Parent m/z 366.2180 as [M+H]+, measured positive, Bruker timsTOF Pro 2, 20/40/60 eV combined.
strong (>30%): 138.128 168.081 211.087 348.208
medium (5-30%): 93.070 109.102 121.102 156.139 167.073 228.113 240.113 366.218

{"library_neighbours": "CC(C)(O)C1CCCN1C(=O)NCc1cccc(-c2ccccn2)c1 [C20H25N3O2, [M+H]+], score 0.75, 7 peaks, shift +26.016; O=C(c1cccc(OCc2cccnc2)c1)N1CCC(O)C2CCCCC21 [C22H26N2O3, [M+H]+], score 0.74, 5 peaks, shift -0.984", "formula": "C22H27N3O2", "groups": "alcohol; urea; benzene ring; pyridine; piperidine", "name": "4a-hydroxy-N-{[3-(pyridin-2-yl)phenyl]methyl}-decahydroisoquinoline-2-carboxamide", "smiles": "O=C(NCc1cccc(-c2ccccn2)c1)N1CCC2(O)CCCCC2C1"}
